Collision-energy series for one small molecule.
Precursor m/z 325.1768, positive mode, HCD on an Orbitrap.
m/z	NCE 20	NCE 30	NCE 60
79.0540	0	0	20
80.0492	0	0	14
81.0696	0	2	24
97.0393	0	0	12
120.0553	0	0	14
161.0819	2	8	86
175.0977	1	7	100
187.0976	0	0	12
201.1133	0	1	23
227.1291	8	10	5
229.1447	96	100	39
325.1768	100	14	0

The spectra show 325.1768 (C17H21N6O+) as the strongest signal at low energy, with 175.0977 (C9H11N4+) taking its place at high energy.
Question: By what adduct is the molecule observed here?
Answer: [M+H]+
Question: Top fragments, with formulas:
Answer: 229.1447 C13H17N4+, 227.1291 C13H15N4+, 201.1133 C11H13N4+, 187.0976 C10H11N4+, 175.0977 C9H11N4+, 161.0819 C8H9N4+, 120.0553 C6H6N3+, 97.0393 C4H5N2O+
Question: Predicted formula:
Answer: C17H20N6O
Question: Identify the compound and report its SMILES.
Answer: Cc1cc(N2CCCC(COc3ncccn3)C2)n2nccc2n1
Question: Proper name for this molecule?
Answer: 2-[(1-{5-methylpyrazolo[1,5-a]pyrimidin-7-yl}piperidin-3-yl)methoxy]pyrimidine
